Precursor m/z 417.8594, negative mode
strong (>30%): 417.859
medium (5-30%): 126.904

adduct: [M-H]-
neutral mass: 418.8668
formula: C12H7I2N
rdbe: 9
np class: Alkaloids; Tryptophan alkaloids; Carbazole alkaloids
smiles: c1cc(I)cc2c1[nH]c1ccc(I)cc12
name: 3,6-Diiodo-9H-carbazole
reported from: Kyrtuthrix maculans
instrument: Orbitrap ID-X
collision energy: NCE 20
